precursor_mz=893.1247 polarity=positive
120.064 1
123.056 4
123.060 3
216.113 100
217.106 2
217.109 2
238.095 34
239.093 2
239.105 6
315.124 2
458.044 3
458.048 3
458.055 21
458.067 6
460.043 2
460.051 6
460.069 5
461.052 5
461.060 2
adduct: [2M+Na]+
formula: C19H18ClN3O5S
fragments: 216.113 C12H14N3O+
smiles: Cc1c(N(C)S(=O)(=O)c2ccc(Cl)c(C(=O)O)c2)c(=O)n(-c2ccccc2)n1C
instrument: Bruker timsTOF Pro 2
collision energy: 60 eV
ccs: 272.1
